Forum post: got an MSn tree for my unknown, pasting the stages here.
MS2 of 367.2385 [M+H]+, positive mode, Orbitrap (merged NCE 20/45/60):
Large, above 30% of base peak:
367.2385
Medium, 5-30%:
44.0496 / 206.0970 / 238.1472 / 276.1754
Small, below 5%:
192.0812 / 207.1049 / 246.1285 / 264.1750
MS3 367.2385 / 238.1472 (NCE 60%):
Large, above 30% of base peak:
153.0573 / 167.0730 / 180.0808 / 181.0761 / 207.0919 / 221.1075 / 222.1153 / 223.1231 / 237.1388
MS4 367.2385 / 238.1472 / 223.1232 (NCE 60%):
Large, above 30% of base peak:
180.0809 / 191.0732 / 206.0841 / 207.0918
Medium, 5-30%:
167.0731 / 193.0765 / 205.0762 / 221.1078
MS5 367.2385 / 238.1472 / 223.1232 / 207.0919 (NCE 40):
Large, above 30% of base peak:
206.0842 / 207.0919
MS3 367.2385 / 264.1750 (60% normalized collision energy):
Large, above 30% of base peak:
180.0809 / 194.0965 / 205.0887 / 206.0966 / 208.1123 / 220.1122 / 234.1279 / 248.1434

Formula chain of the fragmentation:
C23H31N2O2+, minus C7H13O2 gives C16H18N2+, minus CH3 gives C15H15N2+, minus CH4 gives C14H11N2+
C23H31N2O2+, minus C4H9NO2 gives C19H22N+
FORMULA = C23H30N2O2
NP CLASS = Alkaloids > Tryptophan alkaloids > Ergot alkaloids
SMILES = C=CC(C)(C)c1[nH]c2cccc3c2c1CC1C3C(OC(C)=O)C(C)CN1C
NAME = Fumigaclavine C
